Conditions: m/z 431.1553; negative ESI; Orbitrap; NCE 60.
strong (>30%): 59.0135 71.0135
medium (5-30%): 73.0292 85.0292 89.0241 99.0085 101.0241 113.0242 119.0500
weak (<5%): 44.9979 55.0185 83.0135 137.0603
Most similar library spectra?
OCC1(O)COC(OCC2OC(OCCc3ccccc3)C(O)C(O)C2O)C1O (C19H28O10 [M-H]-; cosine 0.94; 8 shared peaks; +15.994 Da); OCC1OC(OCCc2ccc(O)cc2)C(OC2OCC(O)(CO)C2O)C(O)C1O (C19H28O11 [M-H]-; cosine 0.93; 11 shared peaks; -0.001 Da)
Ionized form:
[M-H]-
Which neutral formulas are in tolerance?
C13H29N4O10P (+1.0 ppm), C21H25FN4O3S (-1.3 ppm), C19H28O11 (-1.4 ppm), C16H28F3N2O6P (-2.6 ppm), C23H29ClN2O2S (-2.9 ppm); 98 CHNOPSFCl formulas within 5 ppm
Give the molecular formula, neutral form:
C19H28O11
Write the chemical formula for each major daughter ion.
119.0500 C8H7O-; 101.0241 C4H5O3-; 99.0085 C4H3O3-; 89.0241 C3H5O3-; 85.0292 C4H5O2-; 73.0292 C3H5O2-; 71.0135 C3H3O2-; 59.0135 C2H3O2-
Which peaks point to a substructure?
113.0242 = hexuronic-acid or hexose ring fragment, 59.0135 = acetate or sugar cross-ring ion
Which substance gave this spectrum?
Osmanthuside H
Structure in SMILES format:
OCC1(O)COC(OCC2OC(OCCc3ccc(O)cc3)C(O)C(O)C2O)C1O
